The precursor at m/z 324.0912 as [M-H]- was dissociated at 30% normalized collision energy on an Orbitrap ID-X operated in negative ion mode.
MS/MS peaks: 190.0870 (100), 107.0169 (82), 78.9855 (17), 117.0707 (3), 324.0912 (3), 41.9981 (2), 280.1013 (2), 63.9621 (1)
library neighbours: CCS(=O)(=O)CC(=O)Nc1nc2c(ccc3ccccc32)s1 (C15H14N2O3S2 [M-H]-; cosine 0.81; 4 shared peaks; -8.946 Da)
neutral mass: 325.0984
formula: C15H19NO5S
fragments: 190.0870 C11H12NO2-, 117.0707 C9H9-, 107.0169 C3H7O2S-, 78.9855 CH3O2S-
smiles: CC(C(=O)N1CC(C(=O)O)C(c2ccccc2)C1)S(C)(=O)=O
